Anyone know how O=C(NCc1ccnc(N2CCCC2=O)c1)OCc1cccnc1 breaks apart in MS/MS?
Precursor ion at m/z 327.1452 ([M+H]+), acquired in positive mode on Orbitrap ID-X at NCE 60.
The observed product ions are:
peakList = [
    (65.038, 19),
    (92.049, 100, "C6H6N+"),
    (110.060, 6, "C6H8NO+"),
    (190.097, 3, "C10H12N3O+")
]
